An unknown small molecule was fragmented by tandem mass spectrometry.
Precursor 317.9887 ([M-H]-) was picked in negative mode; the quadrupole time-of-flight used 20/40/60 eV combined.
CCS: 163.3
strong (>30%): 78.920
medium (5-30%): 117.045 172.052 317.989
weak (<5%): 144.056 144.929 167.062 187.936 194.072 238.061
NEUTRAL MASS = 318.9956
DIAGNOSTIC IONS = 78.920 = bromide
FORMULA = C13H10BrN3O2
RDBE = 10
GROUPS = amide, benzene ring, furan, imidazole, aryl bromide
SMILES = O=C(NCc1nc2ccccc2[nH]1)c1ccoc1Br
